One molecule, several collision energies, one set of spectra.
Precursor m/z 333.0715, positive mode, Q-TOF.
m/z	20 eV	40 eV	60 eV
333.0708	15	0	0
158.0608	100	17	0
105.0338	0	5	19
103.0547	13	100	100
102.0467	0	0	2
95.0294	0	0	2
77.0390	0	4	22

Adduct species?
[M+H]+
Which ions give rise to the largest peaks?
77.0390 C6H5+
Neutral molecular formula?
C16H13FN2O3S
What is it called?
2-fluoro-N-[(5-phenyl-1,3-oxazol-2-yl)methyl]benzene-1-sulfonamide
Top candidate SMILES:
O=S(=O)(NCc1ncc(-c2ccccc2)o1)c1ccccc1F
